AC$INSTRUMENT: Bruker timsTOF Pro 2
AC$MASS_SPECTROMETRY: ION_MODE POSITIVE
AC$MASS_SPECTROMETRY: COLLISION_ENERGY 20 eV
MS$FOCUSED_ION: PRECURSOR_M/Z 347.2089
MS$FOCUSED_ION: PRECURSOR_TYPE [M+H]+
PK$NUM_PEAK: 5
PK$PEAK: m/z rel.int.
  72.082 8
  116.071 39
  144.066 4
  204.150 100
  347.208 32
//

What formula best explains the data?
C18H26N4O3
What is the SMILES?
COC(=O)NC(C)(C)C(=O)Nc1ccc2c(ccn2CCN(C)C)c1
